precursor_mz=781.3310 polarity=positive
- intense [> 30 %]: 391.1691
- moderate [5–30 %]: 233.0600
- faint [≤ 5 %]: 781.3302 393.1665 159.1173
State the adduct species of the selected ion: [2M+H]+. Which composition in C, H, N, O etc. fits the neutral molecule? C20H26N2O4S. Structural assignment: Cc1cccc(C2(NC(=O)c3cc(S(=O)(=O)N(C)C)oc3C)CCCC2)c1. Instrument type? Bruker timsTOF Pro 2. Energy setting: 20 eV. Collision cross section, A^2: 266.8.
